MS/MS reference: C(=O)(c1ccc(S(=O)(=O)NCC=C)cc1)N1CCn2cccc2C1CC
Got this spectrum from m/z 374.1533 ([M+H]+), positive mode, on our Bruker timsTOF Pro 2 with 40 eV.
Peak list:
{267.0808, 100} (C12H15N2O3S+);
{224.0383, 82} (C10H10NO3S+);
{160.0765, 65} (C10H10NO+);
{105.0345, 20} (C7H5O+);
{108.0817, 18} (C7H10N+);
{121.0291, 14};
{147.0680, 7} (C9H9NO+);
{148.0771, 7} (C9H10NO+);
{80.0507, 6} (C5H6N+);
{317.0954, 4} (C16H17N2O3S+);
{357.1270, 4} (C19H21N2O3S+);
{203.1174, 3};
{77.0399, 3} (C6H5+);
{164.0714, 3};
{117.0583, 2} (C8H7N+)
